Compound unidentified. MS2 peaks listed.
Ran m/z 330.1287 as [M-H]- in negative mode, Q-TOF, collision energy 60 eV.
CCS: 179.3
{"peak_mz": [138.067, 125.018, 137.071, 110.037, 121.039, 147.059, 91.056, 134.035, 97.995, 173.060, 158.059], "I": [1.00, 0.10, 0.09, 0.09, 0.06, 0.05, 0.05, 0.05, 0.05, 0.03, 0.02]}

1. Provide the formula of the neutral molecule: C17H21N3O2S
2. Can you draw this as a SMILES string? O=C(NCC(O)Cc1ccccc1)C1CCCN1c1nccs1
